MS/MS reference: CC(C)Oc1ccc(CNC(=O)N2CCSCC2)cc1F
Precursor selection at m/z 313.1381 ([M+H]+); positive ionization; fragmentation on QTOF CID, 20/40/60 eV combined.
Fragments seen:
• 125.040 — 100 C7H6FO+,
• 104.053 — 72 C4H10NS+,
• 130.032 — 43 C5H8NOS+,
• 76.021 — 12 C2H6NS+,
• 77.038 — 12 C6H5+,
• 159.059 — 10 C6H11N2OS+,
• 105.034 — 7 C7H5O+,
• 167.087 — 4 C10H12FO+
